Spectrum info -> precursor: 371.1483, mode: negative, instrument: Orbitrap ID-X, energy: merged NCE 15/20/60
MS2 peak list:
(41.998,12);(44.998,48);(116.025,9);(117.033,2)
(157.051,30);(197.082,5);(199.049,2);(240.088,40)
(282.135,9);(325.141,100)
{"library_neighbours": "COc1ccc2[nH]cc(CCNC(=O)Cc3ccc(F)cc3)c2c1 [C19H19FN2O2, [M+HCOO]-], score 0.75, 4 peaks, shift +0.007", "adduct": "[M+HCOO]-", "formula": "C16H18N6O2", "diagnostic_ions": "41.998 = cyanate", "groups": "amide, pyridine", "name": "2-[7-(3-CYCLOPROPYL-1,2,4-OXADIAZOL-5-YL)-[1,2,4]TRIAZOLO[4,3-A]PYRIDIN-3-YL]-N-(PROPAN-2-YL)ACETAMIDE", "smiles": "CC(C)NC(=O)Cc1nnc2cc(-c3nc(C4CC4)no3)ccn12"}
